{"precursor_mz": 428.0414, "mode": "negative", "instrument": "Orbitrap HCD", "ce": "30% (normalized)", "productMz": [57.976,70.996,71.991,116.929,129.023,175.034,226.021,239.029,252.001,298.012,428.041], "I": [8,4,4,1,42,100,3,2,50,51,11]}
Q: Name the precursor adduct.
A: [M-H]-
Q: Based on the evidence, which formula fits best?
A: C19H16ClN5OS2
Q: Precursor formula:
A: C19H15ClN5OS2-
Q: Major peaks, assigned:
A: 298.012 C14H8N3OS2-; 252.001 C10H7ClN3OS-; 175.034 C9H7N2S-; 129.023 C5H6ClN2-
Q: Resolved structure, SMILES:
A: Cc1nn(-c2nc(CC(=O)Nc3nc(-c4ccccc4)cs3)cs2)c(C)c1Cl
